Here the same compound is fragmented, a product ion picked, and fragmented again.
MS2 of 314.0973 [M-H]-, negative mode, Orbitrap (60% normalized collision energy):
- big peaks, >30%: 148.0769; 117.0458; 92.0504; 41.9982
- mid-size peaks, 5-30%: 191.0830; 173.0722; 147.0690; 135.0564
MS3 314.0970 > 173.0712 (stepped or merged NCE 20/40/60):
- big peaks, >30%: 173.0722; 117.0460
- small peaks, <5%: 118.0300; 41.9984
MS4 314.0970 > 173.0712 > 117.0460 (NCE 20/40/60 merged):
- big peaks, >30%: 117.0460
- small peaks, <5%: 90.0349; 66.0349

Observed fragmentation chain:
C16H16N3O2S- -(C6H7NOS)-> C10H9N2O- -(C3H4O)-> C7H5N2-
1. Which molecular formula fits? C16H17N3O2S
2. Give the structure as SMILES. CCC(=O)Nc1ccc(C(=O)NN=Cc2sccc2C)cc1
3. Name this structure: N-[4-({2-[(3-methyl-2-thienyl)methylene]hydrazino}carbonyl)phenyl]propanamide
